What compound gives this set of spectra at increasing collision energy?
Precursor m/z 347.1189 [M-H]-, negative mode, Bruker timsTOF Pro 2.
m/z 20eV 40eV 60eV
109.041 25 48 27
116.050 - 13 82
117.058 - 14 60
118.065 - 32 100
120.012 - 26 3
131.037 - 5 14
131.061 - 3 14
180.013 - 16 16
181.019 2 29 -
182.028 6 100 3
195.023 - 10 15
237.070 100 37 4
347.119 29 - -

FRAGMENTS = 237.070 C11H13N2O2S-, 182.028 C8H8NO2S-, 180.013 C8H6NO2S-, 120.012 C3H6NO2S-, 117.058 C8H7N-, 109.041 C5H5N2O-
FORMULA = C16H20N4O3S
SMILES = Cc1c(NCc2noc(C3CC3)n2)cccc1S(=O)(=O)NC1CC1
